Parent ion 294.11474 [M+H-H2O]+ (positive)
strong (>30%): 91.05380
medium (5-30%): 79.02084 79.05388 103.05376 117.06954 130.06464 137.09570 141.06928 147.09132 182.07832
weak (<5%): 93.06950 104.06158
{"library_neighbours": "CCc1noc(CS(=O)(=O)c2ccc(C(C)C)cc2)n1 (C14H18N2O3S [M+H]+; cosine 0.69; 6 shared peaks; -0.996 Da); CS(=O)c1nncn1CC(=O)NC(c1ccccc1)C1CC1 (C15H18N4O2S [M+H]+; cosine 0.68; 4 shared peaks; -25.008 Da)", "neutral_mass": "311.1191", "candidate_formulas": "C10H22ClN5O2S (-0.8 ppm), C15H21NO4S (-3.5 ppm), C13H15F2N5O2 (-4.3 ppm); 18 CHNOPSFCl formulas within 5 ppm", "formula": "C15H21NO4S", "diagnostic_ions": "91.05380 = benzyl/tropylium", "rdbe": "6", "groups": "carboxylic acid, sulfonamide, benzene ring", "smiles": "CC(C)c1ccc(S(=O)(=O)NC2CCC(C(=O)O)C2)cc1", "instrument": "Orbitrap ID-X", "collision_energy": "NCE 60%"}
